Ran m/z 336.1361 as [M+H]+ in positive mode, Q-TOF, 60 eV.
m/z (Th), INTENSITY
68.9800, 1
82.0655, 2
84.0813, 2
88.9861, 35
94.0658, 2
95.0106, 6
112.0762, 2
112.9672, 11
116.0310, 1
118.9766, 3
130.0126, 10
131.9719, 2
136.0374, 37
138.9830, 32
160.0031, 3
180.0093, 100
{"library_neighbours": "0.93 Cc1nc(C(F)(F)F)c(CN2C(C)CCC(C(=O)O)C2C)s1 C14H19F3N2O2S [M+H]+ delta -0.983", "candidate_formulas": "C18H22ClNO3 (0.0 ppm), C14H20F3N3OS (+2.7 ppm), C11H16F3N7O2 (-8.8 ppm), C21H18FNO2 (-9.9 ppm); 59 CHNOPSFCl formulas within 10 ppm", "formula": "C14H20F3N3OS", "fragments": "180.0093 C6H5F3NS+, 160.0031 C6H4F2NS+, 130.0126 C5H5FNS+", "smiles": "CCNC(=O)C1CCN(Cc2sc(C)nc2C(F)(F)F)CC1", "name": "N-ethyl-1-{[2-methyl-4-(trifluoromethyl)-1,3-thiazol-5-yl]methyl}piperidine-4-carboxamide"}
